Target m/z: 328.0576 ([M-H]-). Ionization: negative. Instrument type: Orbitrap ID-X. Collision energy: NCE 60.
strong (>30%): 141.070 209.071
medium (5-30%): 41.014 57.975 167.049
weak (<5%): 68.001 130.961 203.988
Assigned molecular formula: C16H15N3OS2. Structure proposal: CCSc1nnc(NC(=O)Cc2cccc3ccccc23)s1.
